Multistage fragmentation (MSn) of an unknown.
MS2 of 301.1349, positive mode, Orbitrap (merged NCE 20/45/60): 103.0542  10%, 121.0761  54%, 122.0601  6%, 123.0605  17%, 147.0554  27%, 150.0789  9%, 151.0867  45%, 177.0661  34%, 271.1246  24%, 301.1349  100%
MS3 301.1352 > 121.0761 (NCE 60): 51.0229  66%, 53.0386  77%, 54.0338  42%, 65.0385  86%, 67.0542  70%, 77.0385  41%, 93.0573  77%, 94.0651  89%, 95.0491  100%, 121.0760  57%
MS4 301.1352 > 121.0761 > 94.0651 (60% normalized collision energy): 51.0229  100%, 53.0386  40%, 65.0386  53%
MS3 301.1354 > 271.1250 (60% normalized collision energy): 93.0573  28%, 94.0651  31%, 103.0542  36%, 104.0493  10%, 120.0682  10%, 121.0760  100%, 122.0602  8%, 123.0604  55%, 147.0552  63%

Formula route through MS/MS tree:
C17H18FN2O2+ -(C10H9FO2)-> C7H9N2+ -(CHN)-> C6H8N+
C17H18FN2O2+ -(CH2O)-> C16H16FN2O+
Ionized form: [M+H]+. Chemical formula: C17H17FN2O2. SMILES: CC(C(=O)Nc1cnc2c(c1)COCC2)c1cccc(F)c1.
